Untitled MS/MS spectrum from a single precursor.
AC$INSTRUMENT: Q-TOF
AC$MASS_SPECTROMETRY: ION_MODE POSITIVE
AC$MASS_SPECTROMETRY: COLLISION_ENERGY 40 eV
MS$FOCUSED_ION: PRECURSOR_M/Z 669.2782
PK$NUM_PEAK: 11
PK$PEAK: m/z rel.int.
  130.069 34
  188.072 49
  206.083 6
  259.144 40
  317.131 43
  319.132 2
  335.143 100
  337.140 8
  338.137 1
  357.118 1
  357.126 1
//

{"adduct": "[2M+H]+", "formula": "C17H22N2O3S", "smiles": "CC1(C)CN(C(=O)c2cccc(N3CCCC3=O)c2)CCS1=O", "name": "2,2-dimethyl-4-[3-(2-oxopyrrolidin-1-yl)benzoyl]-1lambda4-thiomorpholin-1-one"}
